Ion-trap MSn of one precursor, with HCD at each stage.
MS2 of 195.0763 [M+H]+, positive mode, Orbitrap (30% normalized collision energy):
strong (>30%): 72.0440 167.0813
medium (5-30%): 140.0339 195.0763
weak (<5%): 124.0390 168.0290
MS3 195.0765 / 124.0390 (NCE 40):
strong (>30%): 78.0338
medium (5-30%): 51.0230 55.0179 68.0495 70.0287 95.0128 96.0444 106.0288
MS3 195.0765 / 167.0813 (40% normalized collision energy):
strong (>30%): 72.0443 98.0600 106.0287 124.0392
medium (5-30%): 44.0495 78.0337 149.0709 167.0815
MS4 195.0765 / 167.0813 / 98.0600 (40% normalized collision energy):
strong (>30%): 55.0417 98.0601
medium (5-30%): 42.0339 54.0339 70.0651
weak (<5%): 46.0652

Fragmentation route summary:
C9H11N2O3+, minus C3H5NO gives C6H6NO2+
C9H11N2O3+, minus CO gives C8H11N2O2+
1. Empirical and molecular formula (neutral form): C9H10N2O3
2. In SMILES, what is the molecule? N(C)(C)C(=O)c1ccc(C(=O)O)nc1
